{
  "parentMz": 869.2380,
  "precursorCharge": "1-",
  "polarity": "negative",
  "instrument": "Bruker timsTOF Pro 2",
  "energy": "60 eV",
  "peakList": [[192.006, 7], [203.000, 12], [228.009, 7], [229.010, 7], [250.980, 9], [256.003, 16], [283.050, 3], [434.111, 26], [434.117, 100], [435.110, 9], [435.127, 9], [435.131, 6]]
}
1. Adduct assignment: [2M-H]-
2. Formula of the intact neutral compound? C21H20F3N3O2S
3. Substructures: amide; lactam; aniline nitrogen; thioether; benzene ring; piperazine; trifluoromethyl
4. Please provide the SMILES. O=C1Nc2cc(C(F)(F)F)ccc2SC1CC(=O)N1CCN(c2ccccc2)CC1
